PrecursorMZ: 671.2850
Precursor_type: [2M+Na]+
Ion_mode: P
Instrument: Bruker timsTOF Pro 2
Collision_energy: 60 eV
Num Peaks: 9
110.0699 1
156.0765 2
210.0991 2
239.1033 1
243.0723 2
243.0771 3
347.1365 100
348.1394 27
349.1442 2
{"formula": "C19H20N2O3", "fragments": "347.1365 C19H20N2NaO3+", "rdbe": "11", "smiles": "O=C(NCC1COc2ccccc2O1)N1CCC1c1ccccc1"}
